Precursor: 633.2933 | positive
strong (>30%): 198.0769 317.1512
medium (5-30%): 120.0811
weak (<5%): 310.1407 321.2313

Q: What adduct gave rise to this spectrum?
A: [2M+H]+
Q: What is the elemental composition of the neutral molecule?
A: C17H20N2O4
Q: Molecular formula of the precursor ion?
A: C34H41N4O8+
Q: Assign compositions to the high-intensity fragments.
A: 317.1512 C17H21N2O4+, 198.0769 C9H12NO4+, 120.0811 C8H10N+
Q: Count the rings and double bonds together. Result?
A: 9
Q: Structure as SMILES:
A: Cc1ccc(N2CC(C(=O)N3CCC(C(=O)O)C3)CC2=O)cc1
Q: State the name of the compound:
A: 1-[1-(4-methylphenyl)-5-oxopyrrolidine-3-carbonyl]pyrrolidine-3-carboxylic acid
Q: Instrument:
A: Bruker timsTOF Pro 2
Q: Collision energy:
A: 40 eV
Q: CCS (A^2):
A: 240.1
